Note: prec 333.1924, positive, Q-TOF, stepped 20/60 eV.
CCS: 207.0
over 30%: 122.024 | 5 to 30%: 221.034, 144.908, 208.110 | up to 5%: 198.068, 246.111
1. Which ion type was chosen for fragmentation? [M+H]+
2. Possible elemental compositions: C17H24N4O3 (+0.9 ppm), C10H24N10OS (-1.2 ppm), C12H24F4N4O2 (+4.8 ppm); 25 CHNOPSFCl formulas within 10 ppm
3. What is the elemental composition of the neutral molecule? C17H24N4O3
4. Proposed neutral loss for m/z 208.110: C7H11NO
5. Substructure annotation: amide; urea; pyridine; piperazine
6. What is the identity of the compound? N-cyclohexyl-4-(6-hydroxypyridine-3-carbonyl)piperazine-1-carboxamide
7. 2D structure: O=C(NC1CCCCC1)N1CCN(C(=O)c2ccc(O)nc2)CC1
